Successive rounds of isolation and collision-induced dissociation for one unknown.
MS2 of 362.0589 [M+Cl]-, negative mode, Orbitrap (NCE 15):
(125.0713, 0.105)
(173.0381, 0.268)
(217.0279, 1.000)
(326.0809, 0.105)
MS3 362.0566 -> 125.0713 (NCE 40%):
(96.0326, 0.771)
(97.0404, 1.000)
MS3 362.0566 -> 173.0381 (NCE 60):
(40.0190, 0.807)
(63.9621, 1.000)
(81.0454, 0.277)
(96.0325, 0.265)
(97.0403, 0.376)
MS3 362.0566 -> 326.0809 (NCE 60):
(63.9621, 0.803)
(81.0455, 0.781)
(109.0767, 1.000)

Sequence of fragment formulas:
C13H17ClN3O5S- -(C7H8ClNO4S)-> C6H9N2O-
C13H17ClN3O5S- -(ClH)-> C13H16N3O5S-
1. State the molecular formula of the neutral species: C13H17N3O5S
2. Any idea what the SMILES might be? CCN1C=C(C(=O)OCc2c(C)noc2C)C(C)=NS1(=O)=O
3. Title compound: (3,5-DIMETHYL-4-ISOXAZOLYL)METHYL 2-ETHYL-5-METHYL-2H-1,2,6-THIADIAZINE-4-CARBOXYLATE 1,1-DIOXIDE
